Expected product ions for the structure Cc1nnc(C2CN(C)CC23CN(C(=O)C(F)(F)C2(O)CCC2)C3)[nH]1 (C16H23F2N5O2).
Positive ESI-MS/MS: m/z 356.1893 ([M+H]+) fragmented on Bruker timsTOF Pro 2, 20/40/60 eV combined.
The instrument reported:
80.0504	2
108.0814	5
134.0720	7
136.0877	4
148.0877	19
163.0984	3
175.0987	3
179.1298	6
191.0934	3
191.1300	3
313.1485	6	C14H19F2N4O2+
328.1586	3	C14H20F2N5O2+
356.1908	100	C16H24F2N5O2+
